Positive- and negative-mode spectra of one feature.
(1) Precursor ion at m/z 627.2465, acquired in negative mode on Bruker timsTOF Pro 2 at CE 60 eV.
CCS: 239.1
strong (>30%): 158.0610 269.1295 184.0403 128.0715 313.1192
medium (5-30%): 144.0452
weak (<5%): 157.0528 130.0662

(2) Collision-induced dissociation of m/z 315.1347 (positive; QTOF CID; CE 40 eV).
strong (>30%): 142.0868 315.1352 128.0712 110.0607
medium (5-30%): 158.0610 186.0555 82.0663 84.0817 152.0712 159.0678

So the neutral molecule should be 314.1269 from 627.2465 as [2M-H]-; 314.1274 from 315.1347 as [M+H]+.
Top-ranked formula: C17H18N2O4
What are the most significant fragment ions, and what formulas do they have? from the [M+H]+ precursor, 186.0555 C11H8NO2+, 158.0610 C10H8NO+, 142.0868 C7H12NO2+, 128.0712 C6H10NO2+, 110.0607 C6H8NO+
Connectivity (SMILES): c12ccccc1c(=O)ccn2CC(=O)N1CCCC(C(=O)O)C1
